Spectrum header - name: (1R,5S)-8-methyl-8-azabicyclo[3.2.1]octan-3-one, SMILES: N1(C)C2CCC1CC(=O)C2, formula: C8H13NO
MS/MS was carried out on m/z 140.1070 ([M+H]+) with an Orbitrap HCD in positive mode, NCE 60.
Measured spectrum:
TALL, 30-100%:
57.057 [C3H7N+],82.065 [C5H8N+],98.096 [C6H12N+]
MEDIUM, 5-30%:
42.034 [C2H4N+],44.049 [C2H6N+],56.049 [C3H6N+],67.054 [C5H7+],140.107 [C8H14NO+]
